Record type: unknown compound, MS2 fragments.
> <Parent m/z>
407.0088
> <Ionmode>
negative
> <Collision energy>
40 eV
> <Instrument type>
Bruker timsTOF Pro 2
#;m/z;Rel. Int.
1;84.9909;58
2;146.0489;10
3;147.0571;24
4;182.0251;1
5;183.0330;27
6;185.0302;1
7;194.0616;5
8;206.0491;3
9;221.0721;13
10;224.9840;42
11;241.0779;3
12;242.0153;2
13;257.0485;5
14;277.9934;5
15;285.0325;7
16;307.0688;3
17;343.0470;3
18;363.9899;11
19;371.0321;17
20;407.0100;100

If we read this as [M-H]-, the neutral should be 407.0088 + 1.0073 = 408.0161 Da.
formula_candidates=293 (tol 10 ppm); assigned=C15H12ClF3N2O4S; error=+0.6 ppm; rdbe=9
Top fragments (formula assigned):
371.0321 C15H10F3N2O4S-, loss of hydrogen chloride (ClH)
363.9899 C13H8ClF3N2O3S-, loss of C2H3O
224.9840 C7H4F3O3S-, loss of C8H7ClN2O
183.0330 C8H8ClN2O-, loss of C7H3F3O3S
84.9909 CF3O-, loss of C14H11ClN2O3S
Cleavage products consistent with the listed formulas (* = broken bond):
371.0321 *c1cc(NS(=O)(=O)c2cccc(OC(F)(F)F)c2)ccc1NC(C)=O
363.9899 *Nc1ccc(NS(=O)(=O)c2cccc(OC(F)(F)F)c2)cc1Cl
224.9840 *S(=O)(=O)c1cccc(OC(F)(F)F)c1
183.0330 *Nc1ccc(NC(C)=O)c(Cl)c1
Formula C15H12ClF3N2O4S - structure CC(=O)Nc1ccc(NS(=O)(=O)c2cccc(OC(F)(F)F)c2)cc1Cl.
